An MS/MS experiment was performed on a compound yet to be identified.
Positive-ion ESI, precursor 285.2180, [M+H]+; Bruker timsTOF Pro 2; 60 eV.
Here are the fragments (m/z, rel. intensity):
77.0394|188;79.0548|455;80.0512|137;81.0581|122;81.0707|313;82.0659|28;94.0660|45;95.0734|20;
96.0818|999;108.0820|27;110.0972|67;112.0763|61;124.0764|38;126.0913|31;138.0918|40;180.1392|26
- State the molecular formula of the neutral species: C15H28N2O3
- Key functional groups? amide, alcohol, methoxy, tertiary amine, piperidine
- Inferred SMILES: CNC(=O)CC1(O)CCCN(CC2(COC)CCC2)C1
- Compound: 2-(3-hydroxy-1-{[1-(methoxymethyl)cyclobutyl]methyl}piperidin-3-yl)-N-methylacetamide
